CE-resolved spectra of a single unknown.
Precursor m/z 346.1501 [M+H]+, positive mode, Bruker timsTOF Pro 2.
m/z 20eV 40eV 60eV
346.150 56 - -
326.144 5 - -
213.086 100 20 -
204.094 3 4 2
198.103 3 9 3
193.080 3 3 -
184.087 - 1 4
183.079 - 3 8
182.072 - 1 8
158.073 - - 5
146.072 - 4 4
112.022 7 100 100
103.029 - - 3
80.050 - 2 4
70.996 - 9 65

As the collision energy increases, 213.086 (C10H14FN2S+) gives way to 112.022 (C5H6NS+) as the dominant ion.
Formula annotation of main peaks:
213.086 C10H14FN2S+; 112.022 C5H6NS+
Determine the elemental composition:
C17H20FN5S
Translate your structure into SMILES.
Cc1nc(CN2CC(F)CC2CN(C)c2ncccc2C#N)cs1
